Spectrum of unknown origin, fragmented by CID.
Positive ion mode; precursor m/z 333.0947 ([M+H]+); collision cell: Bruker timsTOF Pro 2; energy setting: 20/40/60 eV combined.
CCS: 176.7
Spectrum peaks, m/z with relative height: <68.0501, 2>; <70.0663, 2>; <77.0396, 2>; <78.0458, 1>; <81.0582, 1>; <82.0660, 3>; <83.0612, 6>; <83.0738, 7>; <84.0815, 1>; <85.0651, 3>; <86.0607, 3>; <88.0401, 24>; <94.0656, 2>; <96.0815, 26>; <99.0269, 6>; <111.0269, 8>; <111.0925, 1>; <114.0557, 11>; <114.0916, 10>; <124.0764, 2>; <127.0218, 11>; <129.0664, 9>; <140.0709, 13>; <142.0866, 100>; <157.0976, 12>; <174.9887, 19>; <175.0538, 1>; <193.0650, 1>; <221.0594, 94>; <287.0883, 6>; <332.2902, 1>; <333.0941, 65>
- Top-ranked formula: C13H20N2O4S2
- Functional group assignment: carboxylic acid; tertiary amine; sulfonamide; piperidine; thiophene
- Common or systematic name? 2-[4-(3,5-dimethylthiophene-2-sulfonamido)piperidin-1-yl]acetic acid
- Structure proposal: Cc1cc(C)c(S(=O)(=O)NC2CCN(CC(=O)O)CC2)s1
